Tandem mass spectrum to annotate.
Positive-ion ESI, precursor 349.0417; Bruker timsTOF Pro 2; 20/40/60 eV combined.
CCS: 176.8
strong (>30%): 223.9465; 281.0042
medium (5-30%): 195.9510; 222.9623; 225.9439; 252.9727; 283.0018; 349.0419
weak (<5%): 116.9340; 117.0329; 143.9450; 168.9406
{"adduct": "[M+H]+", "neutral_mass": "348.0334", "formula": "C13H13BrN6O", "smiles": "O=C(NCCCn1ccnc1)c1cc2ncc(Br)cn2n1"}
